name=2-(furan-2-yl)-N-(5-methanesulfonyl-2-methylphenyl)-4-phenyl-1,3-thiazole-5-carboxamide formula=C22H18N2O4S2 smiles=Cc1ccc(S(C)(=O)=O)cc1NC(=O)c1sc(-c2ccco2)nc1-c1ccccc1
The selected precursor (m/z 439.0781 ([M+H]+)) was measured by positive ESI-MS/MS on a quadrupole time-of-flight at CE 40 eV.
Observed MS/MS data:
- S (>30%): 254.028
- M (5-30%): 439.080 228.049 133.012
- W (<5%): 360.093 226.033 200.054
Collision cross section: 190.0
